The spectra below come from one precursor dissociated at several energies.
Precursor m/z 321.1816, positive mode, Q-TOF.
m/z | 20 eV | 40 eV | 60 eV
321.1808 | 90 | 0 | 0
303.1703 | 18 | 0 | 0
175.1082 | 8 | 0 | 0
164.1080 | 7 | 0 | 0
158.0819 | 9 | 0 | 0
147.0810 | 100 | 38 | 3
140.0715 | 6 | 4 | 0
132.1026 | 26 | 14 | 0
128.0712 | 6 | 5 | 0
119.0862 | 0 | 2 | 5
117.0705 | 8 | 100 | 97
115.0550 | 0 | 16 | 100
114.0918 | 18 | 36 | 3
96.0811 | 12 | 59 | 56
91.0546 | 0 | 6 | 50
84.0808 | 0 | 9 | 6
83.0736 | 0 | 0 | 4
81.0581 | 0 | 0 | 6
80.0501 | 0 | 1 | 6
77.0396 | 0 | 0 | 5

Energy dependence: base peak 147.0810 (C10H11O+) at low CE -> 115.0550 (C9H7+) at high CE.
adduct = [M+H]+
fragments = 303.1703 C17H23N2O3+, 147.0810 C10H11O+, 132.1026 C6H14NO2+, 117.0705 C9H9+, 115.0550 C9H7+, 114.0918 C6H12NO+, 96.0811 C6H10N+, 91.0546 C7H7+
formula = C17H24N2O4
smiles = O=C(NCc1cccc2c1CCOC2)N1CCC(O)C(CO)C1
